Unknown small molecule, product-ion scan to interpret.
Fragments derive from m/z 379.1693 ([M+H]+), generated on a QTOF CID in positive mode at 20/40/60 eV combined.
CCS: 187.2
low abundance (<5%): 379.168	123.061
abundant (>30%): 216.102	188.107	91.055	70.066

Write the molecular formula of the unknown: C19H26N2O4S
Any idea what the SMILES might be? CC1(C)CN(C(=O)C2CCCN2C(=O)Cc2ccccc2)CCS1(=O)=O
Q: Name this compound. 2,2-dimethyl-4-[1-(2-phenylacetyl)pyrrolidine-2-carbonyl]-1lambda6-thiomorpholine-1,1-dione
